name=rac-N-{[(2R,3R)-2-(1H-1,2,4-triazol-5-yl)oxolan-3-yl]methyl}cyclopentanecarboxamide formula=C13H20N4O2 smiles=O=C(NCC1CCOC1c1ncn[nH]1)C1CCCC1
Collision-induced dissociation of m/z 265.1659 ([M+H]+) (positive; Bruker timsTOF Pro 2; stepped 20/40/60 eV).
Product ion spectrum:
- abundant [30-100%]: 69.0699 [C5H9+]; 122.0718 [C6H8N3+]; 140.0823 [C6H10N3O+]; 152.0823 [C7H10N3O+]; 169.1090 [C7H13N4O+]; 265.1662 [C13H21N4O2+]
- less abundant [5-30%]: 78.0337 [C5H4N+]; 83.0489 [C5H7O+]; 95.0604; 97.0649 [C6H9O+]; 134.0716 [C7H8N3+]
- low abundance [0-5%]: 82.0400 [C3H4N3+]; 120.0559 [C6H6N3+]; 124.0872 [C6H10N3+]; 151.0986 [C7H11N4+]; 247.1555 [C13H19N4O+]
CCS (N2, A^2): 162.0
